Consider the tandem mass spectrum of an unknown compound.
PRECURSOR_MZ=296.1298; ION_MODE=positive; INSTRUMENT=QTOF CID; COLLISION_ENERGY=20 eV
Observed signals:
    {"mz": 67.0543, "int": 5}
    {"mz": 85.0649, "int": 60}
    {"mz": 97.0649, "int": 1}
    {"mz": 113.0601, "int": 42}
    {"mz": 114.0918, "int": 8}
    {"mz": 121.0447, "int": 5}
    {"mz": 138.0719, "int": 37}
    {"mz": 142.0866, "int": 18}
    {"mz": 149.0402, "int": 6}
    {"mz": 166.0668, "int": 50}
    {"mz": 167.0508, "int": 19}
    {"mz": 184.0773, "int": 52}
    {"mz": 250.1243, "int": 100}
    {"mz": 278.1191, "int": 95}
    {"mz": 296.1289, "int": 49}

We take [M+H]+, so the intact neutral weighs 296.1298 - 1.0073 = 295.1225 Da.
Of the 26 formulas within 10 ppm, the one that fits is C15H18FNO4 (+1.8 ppm, RDBE 7).
Fragment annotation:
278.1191 C15H17FNO3+, loss of water (H2O)
250.1243 C14H17FNO2+, loss of formic acid (or H2O + CO) (CH2O2)
184.0773 C9H11FNO2+, loss of C6H8O2
167.0508 C9H8FO2+, loss of C6H11NO2
166.0668 C9H9FNO+, loss of C6H10O3
142.0866 C7H12NO2+, loss of C8H7FO2
138.0719 C8H9FN+, loss of C7H10O4
113.0601 C6H9O2+, loss of C9H10FNO2
85.0649 C5H9O+, loss of C10H10FNO3
Confirmed: O=C(NCC(C(=O)O)c1ccc(F)cc1)C1CCOCC1 (C15H18FNO4).
